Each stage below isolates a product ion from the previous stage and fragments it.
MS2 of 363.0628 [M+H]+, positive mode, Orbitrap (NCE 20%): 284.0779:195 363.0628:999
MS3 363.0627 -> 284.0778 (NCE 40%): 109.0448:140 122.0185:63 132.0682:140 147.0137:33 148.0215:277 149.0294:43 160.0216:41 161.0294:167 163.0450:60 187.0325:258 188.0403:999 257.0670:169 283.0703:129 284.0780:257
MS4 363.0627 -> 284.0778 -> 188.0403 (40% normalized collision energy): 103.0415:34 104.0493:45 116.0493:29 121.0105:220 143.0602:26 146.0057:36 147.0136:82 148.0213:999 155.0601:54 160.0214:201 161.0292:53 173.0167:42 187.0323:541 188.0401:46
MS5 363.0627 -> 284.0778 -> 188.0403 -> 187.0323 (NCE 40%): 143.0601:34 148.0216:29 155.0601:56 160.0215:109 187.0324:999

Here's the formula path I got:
C17H16FN2O2S2+ -(CH3O2S)-> C16H13FN2S+ -(C6H5F)-> C10H8N2S+ -(H)-> C10H7N2S+
Q: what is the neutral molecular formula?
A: C17H15FN2O2S2
Q: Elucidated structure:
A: CS(=O)(=O)Nc1ccc(-c2csc(Cc3ccc(F)cc3)n2)cc1
